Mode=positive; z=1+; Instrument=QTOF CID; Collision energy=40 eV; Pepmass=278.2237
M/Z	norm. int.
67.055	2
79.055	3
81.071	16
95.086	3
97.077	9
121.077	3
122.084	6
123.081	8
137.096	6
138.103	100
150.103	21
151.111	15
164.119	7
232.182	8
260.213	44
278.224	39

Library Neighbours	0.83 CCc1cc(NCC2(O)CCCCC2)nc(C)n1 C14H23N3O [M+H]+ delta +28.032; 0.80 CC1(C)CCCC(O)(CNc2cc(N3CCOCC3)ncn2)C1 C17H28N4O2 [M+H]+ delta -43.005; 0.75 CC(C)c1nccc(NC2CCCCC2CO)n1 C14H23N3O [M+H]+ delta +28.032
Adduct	[M+H]+
Neutral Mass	277.2154
Candidate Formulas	C14H32NO2P (-2.3 ppm), C15H32ClNO (-3.0 ppm), C16H27N3O (+3.6 ppm), C13H31N3OS (-8.5 ppm); 6 CHNOPSFCl formulas within 10 ppm
Formula	C16H27N3O
Smiles	CCc1cc(NCCCC2CCCCC2O)nc(C)n1
